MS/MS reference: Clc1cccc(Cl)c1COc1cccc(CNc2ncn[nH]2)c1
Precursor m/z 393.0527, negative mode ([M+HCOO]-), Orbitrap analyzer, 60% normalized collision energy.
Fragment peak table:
30-100%: 44.9977 / 82.0279 [C2H2N4-] / 187.0616 | 5-30%: 188.0694 | 0-5%: 95.0357 [C3H3N4-] / 66.0092 [C2N3-] / 201.0772 [C10H9N4O-] / 198.9828 / 83.0357 [C2H3N4-]
